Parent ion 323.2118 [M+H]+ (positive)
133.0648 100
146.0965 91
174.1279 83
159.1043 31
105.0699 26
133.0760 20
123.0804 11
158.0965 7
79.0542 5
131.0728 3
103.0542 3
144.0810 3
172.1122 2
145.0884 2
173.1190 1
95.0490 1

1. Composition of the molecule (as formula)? C21H26N2O
2. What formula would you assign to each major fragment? 174.1279 C12H16N+; 159.1043 C11H13N+; 158.0965 C11H12N+; 146.0965 C10H12N+; 133.0648 C9H9O+; 105.0699 C8H9+
3. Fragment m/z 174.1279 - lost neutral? C9H11NO
4. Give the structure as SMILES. Cc1ccc(C(=O)NCCc2ccc3c(c2)CCCN3C)cc1C
5. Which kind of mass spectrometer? Orbitrap ID-X
6. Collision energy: 60% (normalized)
